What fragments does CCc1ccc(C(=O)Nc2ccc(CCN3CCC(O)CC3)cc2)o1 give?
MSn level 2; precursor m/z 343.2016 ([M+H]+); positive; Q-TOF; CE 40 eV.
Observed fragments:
121.0650;17  123.0444;100  128.0503;2  146.0604;5  186.0919;11  199.1119;3  242.1181;21
